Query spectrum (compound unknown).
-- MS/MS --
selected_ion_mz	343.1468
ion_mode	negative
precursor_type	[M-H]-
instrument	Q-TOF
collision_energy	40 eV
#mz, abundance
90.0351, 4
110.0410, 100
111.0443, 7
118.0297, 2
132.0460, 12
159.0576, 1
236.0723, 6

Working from [M-H]-: M = 343.1468 + 1.0073 = 344.1541 Da.
Accurate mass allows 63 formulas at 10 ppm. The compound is C19H21FN2O3 (+1.3 ppm, 10 rings plus double bonds).
Fragments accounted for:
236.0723 C15H10NO2-, loss of C4H10FNO
132.0460 C8H6NO-, loss of C11H14FNO2
110.0410 C6H5FN-, loss of C13H15NO3
90.0351 C6H4N-, loss of C13H16FNO3
Fragment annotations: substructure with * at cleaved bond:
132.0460 *CC(=O)Nc1ccccc1*
110.0410 *Nc1ccccc1F
90.0351 *Nc1ccccc1*
Hit: 3-acetamido-3-(2-ethoxyphenyl)-N-(2-fluorophenyl)propanamide, C19H21FN2O3, CCOc1ccccc1C(CC(=O)Nc1ccccc1F)NC(C)=O
